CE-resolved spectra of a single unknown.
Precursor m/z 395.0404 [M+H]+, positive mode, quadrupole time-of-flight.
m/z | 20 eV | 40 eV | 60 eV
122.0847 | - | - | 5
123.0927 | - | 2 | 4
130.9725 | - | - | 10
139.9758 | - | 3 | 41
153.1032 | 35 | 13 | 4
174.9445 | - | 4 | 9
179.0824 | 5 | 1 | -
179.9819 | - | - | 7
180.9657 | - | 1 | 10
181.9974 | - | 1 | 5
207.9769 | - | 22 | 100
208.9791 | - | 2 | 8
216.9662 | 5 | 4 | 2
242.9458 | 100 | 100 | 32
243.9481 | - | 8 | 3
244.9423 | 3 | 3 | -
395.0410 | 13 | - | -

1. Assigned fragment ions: 242.9458 C8H4ClN2OS2+; 153.1032 C8H13N2O+
2. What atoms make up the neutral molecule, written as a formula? C16H15ClN4O2S2
3. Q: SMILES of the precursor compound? Cn1nccc1C1OCCC1C(=O)Nc1nc(-c2ccc(Cl)s2)cs1
